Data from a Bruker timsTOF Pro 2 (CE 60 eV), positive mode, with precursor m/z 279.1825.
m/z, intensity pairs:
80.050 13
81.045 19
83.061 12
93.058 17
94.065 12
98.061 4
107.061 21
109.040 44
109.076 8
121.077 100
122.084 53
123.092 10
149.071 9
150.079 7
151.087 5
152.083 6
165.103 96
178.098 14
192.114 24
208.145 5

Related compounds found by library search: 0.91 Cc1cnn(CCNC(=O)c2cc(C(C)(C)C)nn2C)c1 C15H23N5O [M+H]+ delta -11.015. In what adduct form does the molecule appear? [M+H]+. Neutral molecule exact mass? 278.1743. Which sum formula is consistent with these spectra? C14H22N4O2. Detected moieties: amide; lactam; pyrazole. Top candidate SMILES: CN1CCC(NC(=O)c2cc(C(C)(C)C)nn2C)C1=O.
